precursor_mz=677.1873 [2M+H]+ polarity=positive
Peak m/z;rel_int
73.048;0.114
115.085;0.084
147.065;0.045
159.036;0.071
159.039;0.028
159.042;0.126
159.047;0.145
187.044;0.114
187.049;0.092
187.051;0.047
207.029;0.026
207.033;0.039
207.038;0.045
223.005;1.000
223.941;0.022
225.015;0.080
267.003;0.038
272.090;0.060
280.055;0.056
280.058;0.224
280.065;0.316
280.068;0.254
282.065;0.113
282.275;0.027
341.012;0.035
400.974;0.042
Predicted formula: C13H17F3N2O3S
Structural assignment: CCN(CC(=O)NC)S(=O)(=O)c1ccc(C)c(C(F)(F)F)c1
Which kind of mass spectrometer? Bruker timsTOF Pro 2
Which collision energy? 60 eV
Collision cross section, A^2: 241.6
